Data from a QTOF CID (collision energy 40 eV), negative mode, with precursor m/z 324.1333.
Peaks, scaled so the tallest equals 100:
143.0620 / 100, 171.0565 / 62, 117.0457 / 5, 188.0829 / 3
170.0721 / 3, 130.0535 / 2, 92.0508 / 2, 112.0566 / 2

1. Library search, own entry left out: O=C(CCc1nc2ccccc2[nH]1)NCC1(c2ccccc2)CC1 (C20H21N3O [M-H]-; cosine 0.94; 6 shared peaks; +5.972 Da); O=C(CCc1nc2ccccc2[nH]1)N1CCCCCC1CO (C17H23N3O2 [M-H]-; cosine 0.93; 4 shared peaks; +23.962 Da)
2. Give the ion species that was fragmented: [M-H]-
3. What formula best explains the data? C16H18F3N3O
4. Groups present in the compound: amide; benzene ring; piperidine; imidazole; trifluoromethyl
5. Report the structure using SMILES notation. O=C(CCc1nc2ccccc2[nH]1)N1CCCC(C(F)(F)F)C1
6. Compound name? 3-(1H-1,3-benzodiazol-2-yl)-1-[3-(trifluoromethyl)piperidin-1-yl]propan-1-one
